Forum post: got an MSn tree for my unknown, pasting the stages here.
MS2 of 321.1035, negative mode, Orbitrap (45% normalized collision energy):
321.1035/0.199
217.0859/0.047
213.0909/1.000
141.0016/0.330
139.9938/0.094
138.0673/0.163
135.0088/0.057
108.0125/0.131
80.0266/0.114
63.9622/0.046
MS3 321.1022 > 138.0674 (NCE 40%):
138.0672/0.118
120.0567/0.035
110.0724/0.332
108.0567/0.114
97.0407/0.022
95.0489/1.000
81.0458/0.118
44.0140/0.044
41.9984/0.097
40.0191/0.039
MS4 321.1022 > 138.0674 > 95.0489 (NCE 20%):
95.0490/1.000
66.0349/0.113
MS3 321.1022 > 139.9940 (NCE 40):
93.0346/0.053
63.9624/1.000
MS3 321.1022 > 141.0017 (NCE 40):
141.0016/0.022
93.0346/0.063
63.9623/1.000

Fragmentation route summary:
C14H17N4O3S- -(C8H9NO2S)-> C6H8N3O- -(C2H3O)-> C4H5N3-
C14H17N4O3S- -(C8H13N4O)-> C6H4O2S-
C14H17N4O3S- -(C8H12N4O)-> C6H5O2S-
{"adduct": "[M-H]-", "formula": "C14H18N4O3S", "smiles": "Cc1cc(NC(=O)c2ccc(S(=O)(=O)N(C)C)cc2)n(C)n1"}
